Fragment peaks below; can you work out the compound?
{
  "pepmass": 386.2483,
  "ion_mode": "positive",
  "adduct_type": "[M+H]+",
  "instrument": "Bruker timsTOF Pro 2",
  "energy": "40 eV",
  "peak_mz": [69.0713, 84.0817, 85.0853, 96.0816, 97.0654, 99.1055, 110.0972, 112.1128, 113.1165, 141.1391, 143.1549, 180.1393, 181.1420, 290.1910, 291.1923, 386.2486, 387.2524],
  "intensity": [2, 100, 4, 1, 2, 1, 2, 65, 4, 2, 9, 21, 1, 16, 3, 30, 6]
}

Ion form [M+H]+; neutral M computed as 386.2483 - 1.0073 = 385.2410.
Taking C19H35N3O3S from the 39 candidates at 10 ppm (+2.9 ppm error, RDBE 4).
Peak-by-peak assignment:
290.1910 C13H28N3O2S+, loss of C6H8O
180.1393 C11H18NO+, loss of C8H18N2O2S
143.1549 C8H19N2+, loss of C11H17NO3S
112.1128 C7H14N+, loss of C12H22N2O3S
84.0817 C5H10N+, loss of C14H26N2O3S; tetrahydropyridinium (piperidine type)
Observed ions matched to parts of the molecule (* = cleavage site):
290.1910 *N1CCCC(S(=O)(=O)N(C)CC2CCN(C)CC2)C1
180.1393 *C1CCCN(C(=O)C2CCCC2)C1
143.1549 *N(C)CC1CCN(C)CC1
112.1128 *CC1CCN(C)CC1
Our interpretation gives 1-cyclopentanecarbonyl-N-methyl-N-[(1-methylpiperidin-4-yl)methyl]piperidine-3-sulfonamide (C19H35N3O3S): CN1CCC(CN(C)S(=O)(=O)C2CCCN(C(=O)C3CCCC3)C2)CC1
